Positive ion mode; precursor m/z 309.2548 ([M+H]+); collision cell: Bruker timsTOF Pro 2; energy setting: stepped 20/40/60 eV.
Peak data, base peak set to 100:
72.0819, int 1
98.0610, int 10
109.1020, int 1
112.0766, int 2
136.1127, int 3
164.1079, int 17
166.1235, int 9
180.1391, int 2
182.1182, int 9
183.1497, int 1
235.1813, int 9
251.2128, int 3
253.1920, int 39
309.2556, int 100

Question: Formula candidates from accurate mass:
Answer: C15H33FN2O3 (0.0 ppm), C18H32N2O2 (+3.7 ppm), C11H29FN8O (+8.7 ppm), C23H32 (-9.3 ppm); 7 CHNOPSFCl formulas within 10 ppm
Question: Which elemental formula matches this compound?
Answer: C18H32N2O2
Question: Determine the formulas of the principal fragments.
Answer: 253.1920 C14H25N2O2+; 164.1079 C10H14NO+; 98.0610 C5H8NO+
Question: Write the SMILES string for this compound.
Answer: CC1(C)CC(NC2CCC(C(=O)N3CCCC3)C2)C(C)(C)O1
